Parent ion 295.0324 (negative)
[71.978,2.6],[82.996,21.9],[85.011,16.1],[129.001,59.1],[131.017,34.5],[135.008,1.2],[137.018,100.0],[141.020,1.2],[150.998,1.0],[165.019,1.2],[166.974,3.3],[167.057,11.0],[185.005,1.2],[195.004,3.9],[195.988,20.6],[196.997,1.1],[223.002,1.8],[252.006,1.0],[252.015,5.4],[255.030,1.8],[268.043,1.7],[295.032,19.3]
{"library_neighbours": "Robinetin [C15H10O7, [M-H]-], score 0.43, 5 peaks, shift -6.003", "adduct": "[M-H]-", "formula": "C11H12N4O2S2", "fragments": "131.017 C5H7O2S-, 129.001 C5H5O2S-, 85.011 C4H5S-, 82.996 C4H3S-", "smiles": "CC1CC(Sc2nnnn2Cc2cccs2)C(=O)O1", "instrument": "Bruker timsTOF Pro 2", "collision_energy": "20 eV", "ccs": "160.0"}
